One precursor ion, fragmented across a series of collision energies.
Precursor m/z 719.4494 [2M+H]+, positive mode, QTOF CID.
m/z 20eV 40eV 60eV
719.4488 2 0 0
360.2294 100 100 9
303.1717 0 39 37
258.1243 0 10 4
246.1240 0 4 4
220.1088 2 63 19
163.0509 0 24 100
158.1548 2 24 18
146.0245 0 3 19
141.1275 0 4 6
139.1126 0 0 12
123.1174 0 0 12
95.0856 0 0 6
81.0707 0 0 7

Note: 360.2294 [C20H30N3O3+] is the top peak at low CE, replaced by 163.0509 [C8H7N2O2+] once the energy is high.
Q: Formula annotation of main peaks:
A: 360.2294 C20H30N3O3+; 303.1717 C17H23N2O3+; 258.1243 C14H16N3O2+; 220.1088 C11H14N3O2+; 163.0509 C8H7N2O2+; 158.1548 C9H20NO+; 146.0245 C8H4NO2+; 139.1126 C9H15O+
Q: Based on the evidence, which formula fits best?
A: C20H29N3O3
Q: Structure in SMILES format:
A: CC(C)CC1CC(NC(=O)Nc2cccc(C(=O)NC3CC3)c2)CCO1
Q: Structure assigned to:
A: N-cyclopropyl-3-({[2-(2-methylpropyl)oxan-4-yl]carbamoyl}amino)benzamide
